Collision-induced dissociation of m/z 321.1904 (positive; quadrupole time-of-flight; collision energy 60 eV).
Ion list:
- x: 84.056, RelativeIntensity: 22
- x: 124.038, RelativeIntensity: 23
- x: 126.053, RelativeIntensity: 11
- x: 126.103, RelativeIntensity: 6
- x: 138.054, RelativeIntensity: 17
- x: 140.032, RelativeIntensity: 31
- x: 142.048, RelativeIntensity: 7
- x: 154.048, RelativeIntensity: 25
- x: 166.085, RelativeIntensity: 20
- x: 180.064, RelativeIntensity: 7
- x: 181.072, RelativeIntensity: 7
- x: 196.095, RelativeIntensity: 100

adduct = [M+H]+
formula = C14H23F3N4O
smiles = C(C)Cn1c(C)nnc1CN1CC(C(F)(F)F)OC(C)(C)C1
name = 2,2-dimethyl-4-[(5-methyl-4-propyl-4H-1,2,4-triazol-3-yl)methyl]-6-(trifluoromethyl)morpholine
